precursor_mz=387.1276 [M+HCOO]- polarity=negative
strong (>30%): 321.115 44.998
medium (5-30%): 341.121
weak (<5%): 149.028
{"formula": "C18H16F2N4O", "neutral_losses": "CH2O2 (formic acid from the adduct) to 341.121", "smiles": "c1c(CNC(=O)Cc2ccc(F)cc2F)ccnc1-c1cnn(C)c1", "instrument": "Orbitrap ID-X", "collision_energy": "NCE 20"}
